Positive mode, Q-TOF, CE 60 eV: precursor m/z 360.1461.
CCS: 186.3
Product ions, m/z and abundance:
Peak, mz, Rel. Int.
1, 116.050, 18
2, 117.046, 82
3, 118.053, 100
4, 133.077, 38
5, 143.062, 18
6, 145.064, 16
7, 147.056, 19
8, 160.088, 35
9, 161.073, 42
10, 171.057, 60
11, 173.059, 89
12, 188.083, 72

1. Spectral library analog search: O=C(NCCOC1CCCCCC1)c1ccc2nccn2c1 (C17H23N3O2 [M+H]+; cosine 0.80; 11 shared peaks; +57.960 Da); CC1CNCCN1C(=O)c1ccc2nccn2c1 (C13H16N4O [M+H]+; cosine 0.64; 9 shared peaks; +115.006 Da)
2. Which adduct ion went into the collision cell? [M+H]+
3. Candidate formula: C20H17N5O2
4. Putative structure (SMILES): N#Cc1ccc(CN2CCC(NC(=O)c3ccc4nccn4c3)C2=O)cc1
